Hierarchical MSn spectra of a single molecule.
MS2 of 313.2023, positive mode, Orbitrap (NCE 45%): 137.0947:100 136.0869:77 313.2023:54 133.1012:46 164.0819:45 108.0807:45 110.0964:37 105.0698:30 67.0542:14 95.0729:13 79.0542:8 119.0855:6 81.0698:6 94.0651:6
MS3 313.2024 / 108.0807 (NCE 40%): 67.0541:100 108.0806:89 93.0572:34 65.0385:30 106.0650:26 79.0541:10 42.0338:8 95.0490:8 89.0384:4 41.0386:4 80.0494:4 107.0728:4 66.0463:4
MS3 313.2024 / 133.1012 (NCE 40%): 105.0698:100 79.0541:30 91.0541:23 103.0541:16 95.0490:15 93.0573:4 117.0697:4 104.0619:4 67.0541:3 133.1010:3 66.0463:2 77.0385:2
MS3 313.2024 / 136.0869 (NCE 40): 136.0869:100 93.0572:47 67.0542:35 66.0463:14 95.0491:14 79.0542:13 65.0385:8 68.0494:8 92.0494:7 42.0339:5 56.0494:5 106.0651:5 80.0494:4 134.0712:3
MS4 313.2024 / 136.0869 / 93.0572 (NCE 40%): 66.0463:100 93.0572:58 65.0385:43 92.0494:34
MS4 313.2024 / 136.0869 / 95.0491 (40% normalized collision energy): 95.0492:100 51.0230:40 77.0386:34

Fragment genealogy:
C18H25N4O+, minus C11H15N3O gives C7H10N+
C18H25N4O+, minus C8H12N4O gives C10H13+
C18H25N4O+, minus C11H15NO gives C7H10N3+, minus CH3N2 gives C6H7N+
ADDUCT: [M+H]+
FORMULA: C18H24N4O
SMILES: CCc1ccc(CCNC(=O)C2CCCc3nnn(C)c32)cc1
NAME: N-[2-(4-ethylphenyl)ethyl]-1-methyl-4,5,6,7-tetrahydro-1H-1,2,3-benzotriazole-7-carboxamide
